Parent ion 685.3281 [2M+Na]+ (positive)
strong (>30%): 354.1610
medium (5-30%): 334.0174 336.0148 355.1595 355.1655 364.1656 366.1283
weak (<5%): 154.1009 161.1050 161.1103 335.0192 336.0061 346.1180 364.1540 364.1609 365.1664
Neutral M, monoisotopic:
331.1696
Give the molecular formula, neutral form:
C18H22FN3O2
SMILES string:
Cc1nn(C)c(C)c1C(=O)NC1(c2cccc(F)c2)CCOCC1
MS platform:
Bruker timsTOF Pro 2
Energy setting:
stepped 20/40/60 eV
CCS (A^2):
247.1
